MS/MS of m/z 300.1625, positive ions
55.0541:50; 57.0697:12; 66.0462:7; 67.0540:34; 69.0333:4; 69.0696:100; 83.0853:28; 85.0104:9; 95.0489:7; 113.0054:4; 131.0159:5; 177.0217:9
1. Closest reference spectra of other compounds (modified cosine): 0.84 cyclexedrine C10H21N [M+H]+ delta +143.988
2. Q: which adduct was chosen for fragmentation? [M+H]+
3. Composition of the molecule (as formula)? C15H25NO3S
4. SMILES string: CCC(NC(=O)CC1C=CS(=O)(=O)C1)C1CCCCC1
5. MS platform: Orbitrap ID-X
6. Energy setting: 60% (normalized)
